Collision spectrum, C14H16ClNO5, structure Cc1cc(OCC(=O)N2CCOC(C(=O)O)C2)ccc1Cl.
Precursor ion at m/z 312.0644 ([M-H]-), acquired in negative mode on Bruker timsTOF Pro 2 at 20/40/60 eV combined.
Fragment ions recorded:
Ion m/z	height	annotation
130.0507	0.268	C5H8NO3-
141.0110	0.586	C7H6ClO-
166.0427	0.223	C9H9ClN-
199.0171	0.028
210.0687	0.022	C11H13ClNO-
224.0479	0.142	C11H11ClNO2-
312.0641	1.000	C14H15ClNO5-
